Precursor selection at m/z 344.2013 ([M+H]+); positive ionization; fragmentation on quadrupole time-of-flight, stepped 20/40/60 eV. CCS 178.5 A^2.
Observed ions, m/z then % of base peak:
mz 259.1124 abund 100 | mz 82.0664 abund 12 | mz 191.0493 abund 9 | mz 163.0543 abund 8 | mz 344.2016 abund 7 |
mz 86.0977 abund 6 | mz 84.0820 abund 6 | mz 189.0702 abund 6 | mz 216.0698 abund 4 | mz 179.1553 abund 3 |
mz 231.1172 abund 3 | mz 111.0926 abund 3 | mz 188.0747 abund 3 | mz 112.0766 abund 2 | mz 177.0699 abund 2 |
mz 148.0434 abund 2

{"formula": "C16H29N3O3S", "smiles": "C=CCC(C)NC(=O)C1CCN(S(=O)(=O)N2CCCCC2)CC1"}
